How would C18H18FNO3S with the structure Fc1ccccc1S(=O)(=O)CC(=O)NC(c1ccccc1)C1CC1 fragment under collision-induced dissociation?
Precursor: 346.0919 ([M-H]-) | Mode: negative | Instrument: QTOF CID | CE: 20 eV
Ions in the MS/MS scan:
(121.028,13);
(152.996,13);
(153.002,27);
(158.989,6);
(173.007,100) <C7H6FO2S->;
(220.042,4);
(326.082,49) <C18H16NO3S->;
(346.088,6) <C18H17FNO3S->
